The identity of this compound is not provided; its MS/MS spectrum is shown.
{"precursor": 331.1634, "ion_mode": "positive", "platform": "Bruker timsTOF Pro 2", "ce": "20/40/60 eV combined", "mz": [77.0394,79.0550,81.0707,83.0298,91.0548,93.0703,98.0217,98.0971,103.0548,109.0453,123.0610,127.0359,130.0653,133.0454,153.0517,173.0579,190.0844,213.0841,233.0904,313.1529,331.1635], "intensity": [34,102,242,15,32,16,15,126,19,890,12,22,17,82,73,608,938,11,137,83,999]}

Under [M+H]+, neutral M equals 331.1634 - 1.0073 = 330.1561 Da.
Within 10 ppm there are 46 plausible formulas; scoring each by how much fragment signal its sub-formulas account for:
C11H19FN8O3 -0.9 ppm, 100%
C16H21F3N2O2 +1.9 ppm, 100%
C12H23N6O3P -2.4 ppm, 74%
C14H18N8O2 +2.6 ppm, 74%
C16H24F2N2OS -4.9 ppm, 82%
The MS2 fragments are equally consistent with C16H21F3N2O2 and with C11H19FN8O3; C16H21F3N2O2 is the formula (+1.9 ppm, RDBE 6).
Interpretation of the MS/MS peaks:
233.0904 C10H12F3N2O+, loss of C6H10O
190.0844 C9H11F3N+, loss of C7H11NO2
173.0579 C9H8F3+, loss of C7H14N2O2
98.0971 C6H12N+, loss of C10H10F3NO2
81.0707 C6H9+, loss of C10H13F3N2O2
Here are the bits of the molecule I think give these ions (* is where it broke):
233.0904 *NC(=O)NC(Cc1ccccc1)C(F)(F)F
190.0844 *NC(Cc1ccccc1)C(F)(F)F
173.0579 *C(Cc1ccccc1)C(F)(F)F
98.0971 *NC1CCC(*)CC1
Output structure C1CC(O)CCC1NC(=O)NC(Cc1ccccc1)C(F)(F)F, formula C16H21F3N2O2.
